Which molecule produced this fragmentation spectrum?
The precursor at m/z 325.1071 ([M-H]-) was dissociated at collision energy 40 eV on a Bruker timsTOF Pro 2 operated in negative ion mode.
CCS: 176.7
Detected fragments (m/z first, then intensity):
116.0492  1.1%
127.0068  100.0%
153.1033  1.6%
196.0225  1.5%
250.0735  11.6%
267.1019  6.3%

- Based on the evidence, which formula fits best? C14H19ClN4O3
- Give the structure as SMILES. CC1(NCC(=O)O)CCN(CC(=O)Nc2ccc(Cl)cn2)C1
- Compound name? 2-[(1-{[(5-chloropyridin-2-yl)carbamoyl]methyl}-3-methylpyrrolidin-3-yl)amino]acetic acid
